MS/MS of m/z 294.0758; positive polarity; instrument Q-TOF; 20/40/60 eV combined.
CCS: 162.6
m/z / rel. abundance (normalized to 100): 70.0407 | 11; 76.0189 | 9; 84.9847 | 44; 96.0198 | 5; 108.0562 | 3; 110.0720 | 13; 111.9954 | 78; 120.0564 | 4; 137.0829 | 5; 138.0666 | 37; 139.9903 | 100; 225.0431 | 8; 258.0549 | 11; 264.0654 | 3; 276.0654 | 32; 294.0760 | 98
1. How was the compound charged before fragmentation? [M+H]+
2. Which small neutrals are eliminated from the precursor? H2O (water) to 276.0654, H4O2 (two waters) to 258.0549
3. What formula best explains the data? C12H12ClN5O2
4. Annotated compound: 3-chloro-N-[(2R,3S)-2-(1H-1,2,4-triazol-5-yl)oxolan-3-yl]pyridine-4-carboxamide
5. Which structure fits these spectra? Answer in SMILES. O=C(NC1CCOC1c1ncn[nH]1)c1ccncc1Cl
